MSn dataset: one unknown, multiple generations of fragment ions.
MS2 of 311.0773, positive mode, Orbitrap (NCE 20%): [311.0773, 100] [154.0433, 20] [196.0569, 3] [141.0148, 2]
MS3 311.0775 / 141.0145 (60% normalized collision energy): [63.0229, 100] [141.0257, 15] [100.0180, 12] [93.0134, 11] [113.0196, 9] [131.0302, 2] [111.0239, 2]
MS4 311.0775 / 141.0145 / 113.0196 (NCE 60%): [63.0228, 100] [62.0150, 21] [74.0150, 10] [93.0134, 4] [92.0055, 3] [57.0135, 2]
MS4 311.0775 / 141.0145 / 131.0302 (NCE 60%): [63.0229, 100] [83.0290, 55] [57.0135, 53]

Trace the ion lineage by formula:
C13H13F2N4OS+, minus C6H10N4S gives C7H3F2O+, minus CO gives C6H3F2+
1. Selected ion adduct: [M+H]+
2. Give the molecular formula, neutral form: C13H12F2N4OS
3. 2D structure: Cc1nnc(N2CC(NC(=O)c3c(F)cccc3F)C2)s1
4. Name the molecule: 2,6-Difluoro-N-[1-(5-methyl-1,3,4-thiadiazol-2-yl)azetidin-3-yl]benzamide
